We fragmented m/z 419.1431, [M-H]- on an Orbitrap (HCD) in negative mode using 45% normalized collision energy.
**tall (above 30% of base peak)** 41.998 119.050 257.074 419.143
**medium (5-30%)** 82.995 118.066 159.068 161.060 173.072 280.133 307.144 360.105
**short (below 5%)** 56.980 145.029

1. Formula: C24H24N2O3S
2. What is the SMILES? COc1ccc(CCC(=O)Nc2ccc3c(c2)CN(C(=O)c2cccs2)CC3)cc1
